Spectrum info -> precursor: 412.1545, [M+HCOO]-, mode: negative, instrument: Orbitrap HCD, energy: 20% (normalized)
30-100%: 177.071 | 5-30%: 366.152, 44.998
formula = C17H25N3O4S
smiles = N1(C(=O)NC2COc3c(C)cccc3C2)CCC(S(=O)(=O)NC)CC1
